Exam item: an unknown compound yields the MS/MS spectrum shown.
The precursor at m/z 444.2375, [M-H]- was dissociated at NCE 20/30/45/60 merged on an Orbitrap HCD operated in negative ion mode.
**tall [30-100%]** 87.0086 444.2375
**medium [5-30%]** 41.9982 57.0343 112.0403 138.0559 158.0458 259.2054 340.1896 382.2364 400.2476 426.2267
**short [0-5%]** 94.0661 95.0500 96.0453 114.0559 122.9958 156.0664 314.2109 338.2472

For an [M-H]- ion, the uncharged species has mass 444.2375 + 1.0073 = 445.2448 Da.
Q: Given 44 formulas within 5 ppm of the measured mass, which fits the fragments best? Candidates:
C18H32FN7O5 -0.3 ppm, 100%
C19H36N5O5P -1.4 ppm, 100%
C20H36ClN5O4 -1.8 ppm, 100%
C25H35NO6 -3.7 ppm, 100%
Tied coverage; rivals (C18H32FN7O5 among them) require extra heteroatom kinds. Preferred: C25H35NO6, -3.7 ppm, RDBE 9.
My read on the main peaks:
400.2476 C24H34NO4-, loss of carbon dioxide (CO2)
340.1896 C21H26NO3-, loss of C4H8O3
138.0559 C7H8NO2-, loss of C18H26O4
112.0403 C5H6NO2-, loss of C20H28O4
87.0086 C3H3O3-, loss of C22H31NO3
57.0343 C3H5O-, loss of C22H29NO5
41.9982 CNO-, loss of C24H34O5; cyanate
Fragment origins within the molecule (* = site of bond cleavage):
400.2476 *C(C)(O)CC1NC(=O)C(=C(O)C2C(C(C)=CC)C=CC3CC(C)CC(C)C32)C1=O
340.1896 *C1NC(=O)C(=C(O)C2C(C(C)=CC)C=CC3CC(C)CC(C)C32)C1=O
87.0086 *C(C)(O)C(=O)O
57.0343 *CC(*)(C)O
Based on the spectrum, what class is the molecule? Sesquiterpenoids
Solution: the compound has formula C25H35NO6 and SMILES CC=C(C)C1C=CC2CC(C)CC(C)C2C1C(O)=C1C(=O)NC(CC(C)(O)C(=O)O)C1=O.
